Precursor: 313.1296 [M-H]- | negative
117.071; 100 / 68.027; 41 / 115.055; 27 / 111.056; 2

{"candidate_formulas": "C16H18N4O3 (-3.2 ppm), C16H23FO3S (+5.4 ppm), C9H18N10OS (-5.4 ppm), C11H24ClFN4OS (+8.1 ppm), C14H23N2O4P (-8.5 ppm); 42 CHNOPSFCl formulas within 10 ppm", "formula": "C16H18N4O3", "fragments": "117.071 C9H9-, 115.055 C9H7-, 68.027 C2H2N3-", "smiles": "O=C(O)C1CN(C(=O)CCn2ccnn2)CC1c1ccccc1", "name": "rac-(3R,4S)-4-phenyl-1-[3-(1H-1,2,3-triazol-1-yl)propanoyl]pyrrolidine-3-carboxylic acid", "instrument": "Bruker timsTOF Pro 2", "collision_energy": "60 eV", "ccs": "174.7"}
